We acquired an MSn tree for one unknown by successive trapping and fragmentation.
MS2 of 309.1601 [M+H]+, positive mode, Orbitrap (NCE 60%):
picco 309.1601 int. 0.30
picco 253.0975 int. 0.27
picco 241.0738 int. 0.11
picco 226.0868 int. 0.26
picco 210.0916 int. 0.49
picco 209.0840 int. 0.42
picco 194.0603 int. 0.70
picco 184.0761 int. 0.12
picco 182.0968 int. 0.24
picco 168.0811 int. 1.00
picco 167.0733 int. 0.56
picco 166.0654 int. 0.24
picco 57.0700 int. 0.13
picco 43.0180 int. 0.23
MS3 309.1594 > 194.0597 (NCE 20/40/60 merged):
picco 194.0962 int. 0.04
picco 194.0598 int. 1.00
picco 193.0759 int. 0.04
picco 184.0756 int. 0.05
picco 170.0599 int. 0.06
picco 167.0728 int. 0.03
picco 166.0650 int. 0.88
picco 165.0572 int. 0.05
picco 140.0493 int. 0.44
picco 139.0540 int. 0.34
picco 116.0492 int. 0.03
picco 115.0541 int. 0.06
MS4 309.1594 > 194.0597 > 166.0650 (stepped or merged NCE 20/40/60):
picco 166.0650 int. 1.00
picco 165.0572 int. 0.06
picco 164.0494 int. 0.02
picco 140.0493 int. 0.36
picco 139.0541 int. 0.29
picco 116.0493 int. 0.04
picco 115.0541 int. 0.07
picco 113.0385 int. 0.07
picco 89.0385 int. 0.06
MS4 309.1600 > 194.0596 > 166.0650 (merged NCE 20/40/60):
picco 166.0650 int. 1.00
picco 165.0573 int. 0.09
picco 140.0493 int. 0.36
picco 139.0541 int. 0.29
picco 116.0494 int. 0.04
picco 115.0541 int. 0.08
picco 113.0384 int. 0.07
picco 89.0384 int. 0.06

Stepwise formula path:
C19H21N2O2+ -(C6H13NO)-> C13H8NO+ -(CO)-> C12H8N+
C19H21N2O2+ -(C6H13NO)-> C13H8NO+ -(CO)-> C12H8N+
Question: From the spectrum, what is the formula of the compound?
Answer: C19H20N2O2
Question: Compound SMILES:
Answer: c1c(-c2ccc(C)o2)nc2ccccc2c1C(=O)NCCCC
